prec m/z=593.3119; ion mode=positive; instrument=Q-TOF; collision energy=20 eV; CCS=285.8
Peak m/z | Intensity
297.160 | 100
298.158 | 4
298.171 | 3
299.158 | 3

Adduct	[2M+H]+
Neutral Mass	296.1525
Formula	C18H20N2O2
Fragments	297.160 C18H21N2O2+
